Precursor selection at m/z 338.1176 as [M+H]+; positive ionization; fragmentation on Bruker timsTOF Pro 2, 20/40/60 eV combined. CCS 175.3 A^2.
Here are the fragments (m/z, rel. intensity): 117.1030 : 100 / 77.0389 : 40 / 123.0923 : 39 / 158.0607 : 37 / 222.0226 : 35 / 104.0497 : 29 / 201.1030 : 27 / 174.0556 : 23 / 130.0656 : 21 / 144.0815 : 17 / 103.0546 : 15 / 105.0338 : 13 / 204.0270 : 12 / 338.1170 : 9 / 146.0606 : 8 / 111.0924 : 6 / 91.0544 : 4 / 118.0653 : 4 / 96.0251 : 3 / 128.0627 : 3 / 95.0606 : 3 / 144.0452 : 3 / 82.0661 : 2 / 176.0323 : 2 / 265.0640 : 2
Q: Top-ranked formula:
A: C15H19N3O4S
Q: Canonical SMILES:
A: CC(NS(=O)(=O)Cc1cc(-c2ccccc2)no1)C(=O)N(C)C
